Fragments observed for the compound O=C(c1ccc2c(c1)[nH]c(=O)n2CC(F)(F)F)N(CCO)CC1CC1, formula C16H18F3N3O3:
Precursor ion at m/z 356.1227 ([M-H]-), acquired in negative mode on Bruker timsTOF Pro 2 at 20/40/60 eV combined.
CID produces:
336.1166=100[C16H16F2N3O3-] 356.1229=48[C16H17F3N3O3-] 288.1173=19 224.0819=12[C13H10N3O-] 184.0523=11 288.1120=7
Ion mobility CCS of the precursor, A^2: 190.1
